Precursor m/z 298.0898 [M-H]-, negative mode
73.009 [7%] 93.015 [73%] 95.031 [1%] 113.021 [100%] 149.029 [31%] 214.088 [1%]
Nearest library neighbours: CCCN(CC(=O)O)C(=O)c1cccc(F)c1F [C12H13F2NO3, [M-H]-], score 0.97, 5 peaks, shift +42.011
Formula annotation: C14H15F2NO4
For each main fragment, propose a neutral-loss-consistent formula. 113.021 C6H3F2-; 93.015 C6H2F-; 73.009 C6H-
2D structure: O=C(O)CN(C(=O)c1cc(F)ccc1F)C1CCOCC1
Instrument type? Bruker timsTOF Pro 2
CE: 40 eV
Collision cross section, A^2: 166.8
